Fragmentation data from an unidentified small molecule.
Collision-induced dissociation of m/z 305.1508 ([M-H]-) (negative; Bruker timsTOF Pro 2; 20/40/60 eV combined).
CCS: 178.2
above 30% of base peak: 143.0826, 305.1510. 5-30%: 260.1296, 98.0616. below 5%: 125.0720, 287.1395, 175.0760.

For [M-H]- the neutral molecule weighs 305.1508 + 1.0073 = 306.1581.
Within 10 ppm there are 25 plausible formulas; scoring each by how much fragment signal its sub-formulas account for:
C16H22N2O4 +0.4 ppm, 100%
C9H22N8O2S -1.9 ppm, 98%
C11H23ClN6O2 +3.2 ppm, 100%
C10H23N6O3P +3.8 ppm, 100%
Result: C16H22N2O4 (+0.4 ppm, RDBE 7). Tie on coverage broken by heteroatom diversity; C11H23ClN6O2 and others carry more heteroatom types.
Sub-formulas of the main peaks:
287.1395 C16H19N2O3-, loss of water (H2O)
260.1296 C15H18NO3-, loss of formamide (or NH3 + CO) (CH3NO)
143.0826 C6H11N2O2-, loss of C10H10O2
125.0720 C6H9N2O-, loss of C10H12O3
98.0616 C5H8NO-, loss of C11H13NO3
Give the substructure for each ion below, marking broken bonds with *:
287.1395 *C1(C(N)=O)CCCN(C(=O)CCc2ccc(OC)cc2)C1
260.1296 *C1(O)CCCN(C(=O)CCc2ccc(OC)cc2)C1
143.0826 *N1CCCC(O)(C(N)=O)C1
125.0720 *N1CCCC(*)(C(N)=O)C1
Solution: 3-hydroxy-1-[3-(4-methoxyphenyl)propanoyl]piperidine-3-carboxamide (C16H22N2O4), SMILES COc1ccc(CCC(=O)N2CCCC(O)(C(N)=O)C2)cc1.
